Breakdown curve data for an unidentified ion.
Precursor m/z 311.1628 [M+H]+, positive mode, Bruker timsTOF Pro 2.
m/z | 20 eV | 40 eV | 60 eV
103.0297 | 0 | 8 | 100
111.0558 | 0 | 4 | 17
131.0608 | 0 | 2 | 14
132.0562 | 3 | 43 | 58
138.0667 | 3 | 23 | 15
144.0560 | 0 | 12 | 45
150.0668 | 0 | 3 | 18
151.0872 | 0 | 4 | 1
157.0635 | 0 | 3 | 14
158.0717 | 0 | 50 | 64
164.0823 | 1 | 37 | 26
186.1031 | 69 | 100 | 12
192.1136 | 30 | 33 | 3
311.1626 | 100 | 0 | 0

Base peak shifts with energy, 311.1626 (C16H19N6O+) first, then 103.0297 (C6H3N2+) at the top of the ramp.
Which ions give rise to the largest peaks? 192.1136 C10H14N3O+; 186.1031 C11H12N3+; 164.0823 C8H10N3O+; 158.0717 C9H8N3+; 150.0668 C7H8N3O+; 144.0560 C8H6N3+; 138.0667 C6H8N3O+; 132.0562 C7H6N3+. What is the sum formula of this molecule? C16H18N6O. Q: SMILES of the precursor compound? Cn1ccnc(N2CCCC(Nc3ccc(C#N)cn3)C2)c1=O.
